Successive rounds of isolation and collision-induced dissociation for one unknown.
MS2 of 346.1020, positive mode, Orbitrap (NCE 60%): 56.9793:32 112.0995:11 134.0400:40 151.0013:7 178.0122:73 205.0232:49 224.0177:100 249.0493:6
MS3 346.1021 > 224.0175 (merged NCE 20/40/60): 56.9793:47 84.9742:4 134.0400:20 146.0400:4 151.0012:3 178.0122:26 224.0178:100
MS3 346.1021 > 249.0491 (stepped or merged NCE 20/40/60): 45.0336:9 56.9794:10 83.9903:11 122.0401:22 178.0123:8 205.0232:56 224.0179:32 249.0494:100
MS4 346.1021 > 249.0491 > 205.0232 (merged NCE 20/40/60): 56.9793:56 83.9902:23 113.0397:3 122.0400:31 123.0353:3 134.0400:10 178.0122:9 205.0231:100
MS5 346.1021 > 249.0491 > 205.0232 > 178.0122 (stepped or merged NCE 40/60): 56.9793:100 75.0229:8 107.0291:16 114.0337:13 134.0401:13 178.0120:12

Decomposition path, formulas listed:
C17H17FN3O2S+ -(C5H7NO)-> C12H10FN2OS+ -(C2H4O)-> C10H6FN2S+ -(CHN)-> C9H5FNS+
- Identify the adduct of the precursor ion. [M+H]+
- State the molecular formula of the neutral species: C17H16FN3O2S
- Write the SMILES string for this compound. O=C(c1csc(-c2ccc(F)cc2)n1)N1CCN(C2CC2)C(=O)C1
